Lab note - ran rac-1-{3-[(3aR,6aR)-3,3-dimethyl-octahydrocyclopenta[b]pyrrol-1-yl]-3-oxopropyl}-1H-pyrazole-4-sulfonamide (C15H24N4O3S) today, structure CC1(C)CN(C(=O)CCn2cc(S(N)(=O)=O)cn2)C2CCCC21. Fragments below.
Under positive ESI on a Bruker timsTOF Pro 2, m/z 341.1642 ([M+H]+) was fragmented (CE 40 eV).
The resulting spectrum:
  (84.045, 6) "C4H6NO+"
  (109.102, 2) "C8H13+"
  (114.997, 3) "C3H3N2OS+"
  (123.117, 3) "C9H15+"
  (138.128, 8) "C9H16N+"
  (140.144, 4) "C9H18N+"
  (194.154, 100) "C12H20NO+"
  (202.029, 3)
Collision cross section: 185.7
